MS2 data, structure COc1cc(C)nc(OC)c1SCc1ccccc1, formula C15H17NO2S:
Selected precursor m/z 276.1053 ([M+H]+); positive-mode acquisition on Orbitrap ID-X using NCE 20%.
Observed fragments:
large (over 30%): 91.0540 276.1052. medium (5 to 30%): 184.0425 185.0504. small (up to 5%): 139.0448 152.0704 228.1019 258.0734.
